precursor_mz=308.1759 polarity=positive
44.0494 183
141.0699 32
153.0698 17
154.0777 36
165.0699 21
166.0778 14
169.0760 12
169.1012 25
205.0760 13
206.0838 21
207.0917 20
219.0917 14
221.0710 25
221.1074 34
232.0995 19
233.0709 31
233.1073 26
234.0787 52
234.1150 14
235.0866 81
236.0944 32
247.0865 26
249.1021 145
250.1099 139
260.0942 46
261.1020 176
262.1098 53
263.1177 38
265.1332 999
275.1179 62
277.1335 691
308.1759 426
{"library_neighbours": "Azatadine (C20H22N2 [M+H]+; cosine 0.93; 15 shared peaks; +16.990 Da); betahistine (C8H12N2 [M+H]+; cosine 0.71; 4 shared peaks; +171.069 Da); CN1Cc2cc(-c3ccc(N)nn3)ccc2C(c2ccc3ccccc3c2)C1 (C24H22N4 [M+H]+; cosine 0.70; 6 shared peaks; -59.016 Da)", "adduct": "[M+H]+", "candidate_formulas": "C19H21N3O (+0.5 ppm), C14H21F4N3 (+4.8 ppm), C17H26NO2P (-4.9 ppm); 8 CHNOPSFCl formulas within 5 ppm", "formula": "C19H21N3O", "name": "Alcaftadine", "smiles": "CN1CCC(=C2c3ccccc3CCn3c(C=O)cnc32)CC1", "instrument": "Orbitrap ID-X, MSn scans merged into one pseudo-MS2", "collision_energy": "NCE 20/30/40/60 merged"}
